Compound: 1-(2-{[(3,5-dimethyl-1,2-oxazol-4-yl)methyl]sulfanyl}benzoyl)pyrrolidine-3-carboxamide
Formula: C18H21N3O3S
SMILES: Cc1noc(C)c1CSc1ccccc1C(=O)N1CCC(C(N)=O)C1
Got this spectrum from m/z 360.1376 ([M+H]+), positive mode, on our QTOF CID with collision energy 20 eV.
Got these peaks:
| m/z | rel. int. |
|---|---|
| 110.0604 | 321 |
| 115.0869 | 89 |
| 251.0852 | 999 |
| 253.0823 | 68 |
| 360.1371 | 97 |
